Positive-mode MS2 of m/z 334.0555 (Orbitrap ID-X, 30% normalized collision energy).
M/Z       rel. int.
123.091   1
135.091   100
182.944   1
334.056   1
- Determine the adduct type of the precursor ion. [M+H]+
- Neutral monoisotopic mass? 333.0477
- What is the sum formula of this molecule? C15H16BrN3O
- What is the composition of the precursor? C15H17BrN3O+
- Product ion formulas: 135.091 C8H11N2+
- Structure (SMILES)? c1(Br)cccc(C(=O)NCc2cc(C3CC3)n(C)n2)c1
